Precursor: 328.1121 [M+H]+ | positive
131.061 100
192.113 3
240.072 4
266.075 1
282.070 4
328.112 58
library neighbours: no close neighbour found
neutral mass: 327.1041
formula: C17H17N3O2S
precursor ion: C17H18N3O2S+
smiles: O(CC)NC(=O)c1ccc(SCc2cn3ccccc3n2)cc1
instrument: Bruker timsTOF Pro 2
collision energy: 20 eV
ccs: 174.7
